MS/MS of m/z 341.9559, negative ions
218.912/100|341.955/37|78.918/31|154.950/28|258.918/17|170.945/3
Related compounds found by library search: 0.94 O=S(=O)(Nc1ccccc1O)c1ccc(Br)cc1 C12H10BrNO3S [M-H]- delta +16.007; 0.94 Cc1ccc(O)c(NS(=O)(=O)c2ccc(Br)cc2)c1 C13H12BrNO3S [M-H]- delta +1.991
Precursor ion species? [M-H]-
State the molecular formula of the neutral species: C11H10BrN3O3S
Report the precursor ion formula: C11H9BrN3O3S-
If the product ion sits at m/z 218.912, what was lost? C5H5N3O
Key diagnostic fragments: 78.918 = bromide
Double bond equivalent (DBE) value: 8
SMILES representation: O=S(=O)(Nc1noc(C2CC2)n1)c1ccc(Br)cc1
Can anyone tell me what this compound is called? 4-bromo-N-(5-cyclopropyl-1,2,4-oxadiazol-3-yl)benzene-1-sulfonamide
MS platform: Bruker timsTOF Pro 2
CE: 20/40/60 eV combined
Collision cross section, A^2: 167.8
